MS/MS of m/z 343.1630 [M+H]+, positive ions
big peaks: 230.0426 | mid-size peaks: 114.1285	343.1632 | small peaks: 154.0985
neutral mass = 342.1548
formula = C15H26N4OS2
groups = amide, thioether, piperidine
smiles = C(C)C1CCCCN1C(=O)CSc1nnc(NCC(C)C)s1
instrument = Bruker timsTOF Pro 2
collision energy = 20 eV
ccs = 187.4
